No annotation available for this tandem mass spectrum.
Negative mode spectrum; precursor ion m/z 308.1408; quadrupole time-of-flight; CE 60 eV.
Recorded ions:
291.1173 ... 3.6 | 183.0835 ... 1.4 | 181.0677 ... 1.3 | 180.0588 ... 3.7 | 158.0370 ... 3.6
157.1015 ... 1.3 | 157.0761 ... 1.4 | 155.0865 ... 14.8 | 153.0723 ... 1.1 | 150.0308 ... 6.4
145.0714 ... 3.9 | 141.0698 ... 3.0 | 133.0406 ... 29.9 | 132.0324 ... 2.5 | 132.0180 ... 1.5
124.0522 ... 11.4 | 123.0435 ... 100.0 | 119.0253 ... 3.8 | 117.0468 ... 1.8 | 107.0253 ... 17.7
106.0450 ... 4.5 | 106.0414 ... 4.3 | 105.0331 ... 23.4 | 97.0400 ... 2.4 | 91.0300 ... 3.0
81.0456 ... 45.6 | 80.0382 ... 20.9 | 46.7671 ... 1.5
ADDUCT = [M-H]-
FORMULA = C18H19N3O2
SMILES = NC(=O)c1cc(NC(=O)C2CC23CCCc2ccccc23)c[nH]1
